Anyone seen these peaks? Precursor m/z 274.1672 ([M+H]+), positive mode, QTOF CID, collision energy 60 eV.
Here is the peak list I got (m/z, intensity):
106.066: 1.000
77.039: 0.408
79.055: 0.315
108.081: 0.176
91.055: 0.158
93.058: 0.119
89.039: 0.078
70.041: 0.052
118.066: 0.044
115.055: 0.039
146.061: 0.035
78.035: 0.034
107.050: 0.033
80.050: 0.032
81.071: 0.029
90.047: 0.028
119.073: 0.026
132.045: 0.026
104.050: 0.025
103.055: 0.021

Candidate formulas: C6H21ClFN9 (+2.5 ppm), C14H19N5O (+3.5 ppm), C14H27NS2 (+5.2 ppm), C13H23NO5 (+8.4 ppm); 10 CHNOPSFCl formulas within 10 ppm. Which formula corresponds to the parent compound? C14H19N5O. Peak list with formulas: 108.081 C7H10N+, 106.066 C7H8N+, 93.058 C6H7N+, 91.055 C7H7+, 89.039 C7H5+, 79.055 C6H7+, 77.039 C6H5+, 70.041 C2H4N3+. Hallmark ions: 91.055 = benzyl/tropylium, 77.039 = phenyl. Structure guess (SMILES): CC(N)C(C)C(=O)Nc1cccc(Cn2cncn2)c1. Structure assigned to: 3-amino-2-methyl-N-{3-[(1H-1,2,4-triazol-1-yl)methyl]phenyl}butanamide.
